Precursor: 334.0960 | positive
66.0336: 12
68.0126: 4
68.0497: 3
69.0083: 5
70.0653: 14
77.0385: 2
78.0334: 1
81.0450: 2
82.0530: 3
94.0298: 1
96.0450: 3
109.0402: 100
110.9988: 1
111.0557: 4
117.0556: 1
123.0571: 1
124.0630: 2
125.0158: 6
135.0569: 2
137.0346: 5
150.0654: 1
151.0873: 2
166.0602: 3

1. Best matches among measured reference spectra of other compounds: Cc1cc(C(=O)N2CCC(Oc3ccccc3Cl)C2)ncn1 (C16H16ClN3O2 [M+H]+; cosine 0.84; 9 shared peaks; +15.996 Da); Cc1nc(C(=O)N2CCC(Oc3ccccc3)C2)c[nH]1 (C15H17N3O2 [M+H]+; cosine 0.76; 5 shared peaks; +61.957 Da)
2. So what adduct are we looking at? [M+H]+
3. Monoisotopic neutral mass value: 333.0880
4. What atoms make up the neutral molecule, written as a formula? C16H16ClN3O3
5. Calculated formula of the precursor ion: C16H17ClN3O3+
6. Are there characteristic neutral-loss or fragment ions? 125.0158 = chlorobenzyl; 70.0653 = pyrrolinium (proline/pyrrolidine immonium)
7. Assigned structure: Cc1cc(C(=O)N2CCC(Oc3cccc(Cl)c3)C2)nc(O)n1
8. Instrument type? Bruker timsTOF Pro 2
9. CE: 60 eV
10. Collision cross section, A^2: 175.1
